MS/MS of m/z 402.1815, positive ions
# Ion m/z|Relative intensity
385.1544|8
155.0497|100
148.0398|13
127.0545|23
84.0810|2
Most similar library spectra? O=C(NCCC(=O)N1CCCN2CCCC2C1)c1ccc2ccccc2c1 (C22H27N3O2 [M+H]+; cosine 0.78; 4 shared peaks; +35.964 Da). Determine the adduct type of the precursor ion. [M+H]+. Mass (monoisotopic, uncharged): 401.1739. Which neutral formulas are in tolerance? C9H24F5N9OS (-0.6 ppm), C24H23N3O3 (+0.7 ppm), C21H30ClF2NS (-3.3 ppm), C14H30ClFN5O3P (-4.1 ppm), C18H25F2N3O5 (-5.0 ppm); 101 CHNOPSFCl formulas within 10 ppm. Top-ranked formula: C24H23N3O3. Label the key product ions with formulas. 385.1544 C24H21N2O3+; 155.0497 C11H7O+; 148.0398 C8H6NO2+; 127.0545 C10H7+. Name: N-[1-(4-carbamoylbenzoyl)piperidin-3-yl]naphthalene-2-carboxamide. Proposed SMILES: NC(=O)c1ccc(C(=O)N2CCCC(NC(=O)c3ccc4ccccc4c3)C2)cc1. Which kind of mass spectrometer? Bruker timsTOF Pro 2. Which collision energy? 40 eV. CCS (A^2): 205.8.
